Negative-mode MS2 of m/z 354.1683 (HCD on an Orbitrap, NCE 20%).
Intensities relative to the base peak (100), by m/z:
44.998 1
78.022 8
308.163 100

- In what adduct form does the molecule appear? [M+HCOO]-
- Uncharged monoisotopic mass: 309.1702
- What's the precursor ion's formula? C17H20N7O2-
- Which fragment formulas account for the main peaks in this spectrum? 308.163 C16H18N7-
- State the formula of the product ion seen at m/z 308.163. C16H18N7-
- Losses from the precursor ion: CH2O2 (formic acid from the adduct) to 308.163
- Suggest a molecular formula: C16H19N7
- Determine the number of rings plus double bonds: 11
- Moieties: tertiary amine, benzene ring, piperidine
- Can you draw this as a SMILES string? C1CC(Nc2ccc3nnnn3n2)CCN1Cc1ccccc1
- So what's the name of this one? N-(1-benzylpiperidin-4-yl)tetrazolo[1,5-b]pyridazin-6-amine
